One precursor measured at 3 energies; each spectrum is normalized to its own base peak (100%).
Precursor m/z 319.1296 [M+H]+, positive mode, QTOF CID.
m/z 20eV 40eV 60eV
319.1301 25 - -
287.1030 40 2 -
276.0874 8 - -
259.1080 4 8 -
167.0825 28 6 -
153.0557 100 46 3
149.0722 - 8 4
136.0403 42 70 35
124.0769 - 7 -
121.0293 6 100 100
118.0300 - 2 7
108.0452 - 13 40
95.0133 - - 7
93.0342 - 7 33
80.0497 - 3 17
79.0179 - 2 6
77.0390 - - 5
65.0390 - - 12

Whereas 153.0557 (C8H9O3+) is the most intense fragment under gentle conditions, 121.0293 (C7H5O2+) prevails under harsh ones.
1. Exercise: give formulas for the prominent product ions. 287.1030 C15H15N2O4+; 167.0825 C8H11N2O2+; 153.0557 C8H9O3+; 136.0403 C7H6NO2+; 121.0293 C7H5O2+; 108.0452 C6H6NO+; 93.0342 C6H5O+; 80.0497 C5H6N+
2. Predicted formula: C16H18N2O5
3. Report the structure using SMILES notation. COC(=O)c1cc(CN(C)C(=O)c2ccc(O)nc2C)oc1C
